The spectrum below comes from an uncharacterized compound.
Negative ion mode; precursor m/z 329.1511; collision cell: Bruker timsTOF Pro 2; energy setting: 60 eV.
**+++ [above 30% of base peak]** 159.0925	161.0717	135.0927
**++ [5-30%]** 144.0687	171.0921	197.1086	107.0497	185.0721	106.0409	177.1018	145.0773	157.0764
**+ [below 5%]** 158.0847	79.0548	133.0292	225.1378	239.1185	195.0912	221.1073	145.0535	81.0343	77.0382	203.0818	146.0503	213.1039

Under [M-H]-, neutral M equals 329.1511 + 1.0073 = 330.1584 Da.
Got 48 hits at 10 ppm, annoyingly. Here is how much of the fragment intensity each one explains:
C11H22N8O2S -0.8 ppm, 98%
C18H22N2O4 +1.3 ppm, 100%
C19H18N6 -2.8 ppm, 98%
C12H23N6O3P +4.4 ppm, 98%
C16H19FN6O -6.2 ppm, 100%
Rather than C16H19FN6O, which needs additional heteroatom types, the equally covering C18H22N2O4 is selected (+1.3 ppm, RDBE 9).
Fragment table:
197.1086 C13H13N2-, loss of C5H8O4
171.0921 C11H11N2-, loss of C7H10O4
161.0717 C9H9N2O-, loss of C9H12O3
159.0925 C10H11N2-, loss of C8H10O4
135.0927 C8H11N2-, loss of C10H10O4
Proposed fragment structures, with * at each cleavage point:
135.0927 *Nc1ccc(C)c(N*)c1C
Compound: 6-[(3-acetamido-2,4-dimethylphenyl)carbamoyl]cyclohex-3-ene-1-carboxylic acid. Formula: C18H22N2O4. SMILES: CC(=O)Nc1c(C)ccc(NC(=O)C2CC=CCC2C(=O)O)c1C.
